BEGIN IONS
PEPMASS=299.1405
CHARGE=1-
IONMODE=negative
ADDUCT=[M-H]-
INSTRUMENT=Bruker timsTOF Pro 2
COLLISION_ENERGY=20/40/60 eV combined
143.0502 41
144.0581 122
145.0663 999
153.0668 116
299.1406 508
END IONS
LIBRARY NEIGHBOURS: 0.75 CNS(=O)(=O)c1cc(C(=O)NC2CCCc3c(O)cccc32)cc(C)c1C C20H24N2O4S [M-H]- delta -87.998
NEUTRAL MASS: 300.1474
CANDIDATE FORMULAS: C17H20N2O3 (+1.3 ppm), C8H25N6O2PS (-6.5 ppm), C12H26FO5P (-8.0 ppm); 33 CHNOPSFCl formulas within 10 ppm
FORMULA: C17H20N2O3
PRECURSOR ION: C17H19N2O3-
FRAGMENTS: 153.0668 C7H9N2O2-; 145.0663 C10H9O-; 144.0581 C10H8O-
SMILES: Cc1cc2occ(C(=O)NCC3CCCC(=O)N3)c2cc1C
